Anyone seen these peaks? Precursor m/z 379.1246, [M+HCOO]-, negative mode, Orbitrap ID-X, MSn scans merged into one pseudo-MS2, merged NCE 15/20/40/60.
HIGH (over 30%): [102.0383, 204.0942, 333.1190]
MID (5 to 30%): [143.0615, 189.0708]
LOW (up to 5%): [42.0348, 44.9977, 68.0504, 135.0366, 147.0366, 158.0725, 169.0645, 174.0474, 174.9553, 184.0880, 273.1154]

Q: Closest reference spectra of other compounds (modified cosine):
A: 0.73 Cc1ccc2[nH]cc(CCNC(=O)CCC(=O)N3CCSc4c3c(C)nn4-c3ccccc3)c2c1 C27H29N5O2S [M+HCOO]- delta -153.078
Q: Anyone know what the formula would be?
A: C16H19FN4OS
Q: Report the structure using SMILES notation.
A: Cc1cc(C)n(-c2ccc(NC(=O)N3CCSCC3)cc2F)n1
